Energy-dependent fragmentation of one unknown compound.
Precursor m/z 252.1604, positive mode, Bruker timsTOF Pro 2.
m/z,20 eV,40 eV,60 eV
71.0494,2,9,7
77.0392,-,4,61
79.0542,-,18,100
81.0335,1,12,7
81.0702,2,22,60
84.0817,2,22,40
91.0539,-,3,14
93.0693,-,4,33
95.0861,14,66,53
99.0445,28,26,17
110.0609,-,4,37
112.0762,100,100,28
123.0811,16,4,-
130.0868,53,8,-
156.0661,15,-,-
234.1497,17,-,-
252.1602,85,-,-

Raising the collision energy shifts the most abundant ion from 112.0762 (C6H10NO+) to 79.0542 (C6H7+).
- which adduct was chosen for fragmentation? [M+H]+
- Which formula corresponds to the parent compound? C14H21NO3
- What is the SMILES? CN(C(=O)CC1=CCCCC1)C1CC(C(=O)O)C1
